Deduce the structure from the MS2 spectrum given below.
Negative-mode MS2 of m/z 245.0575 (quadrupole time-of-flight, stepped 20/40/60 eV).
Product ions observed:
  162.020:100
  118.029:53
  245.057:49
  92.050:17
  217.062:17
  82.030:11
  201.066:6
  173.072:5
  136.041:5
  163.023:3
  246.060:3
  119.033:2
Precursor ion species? [M-H]-. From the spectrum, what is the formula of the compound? C12H10N2O4. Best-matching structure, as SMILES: O=C(Cc1ccon1)Nc1ccc(C(=O)O)cc1. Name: 4-[2-(1,2-oxazol-3-yl)acetamido]benzoic acid.
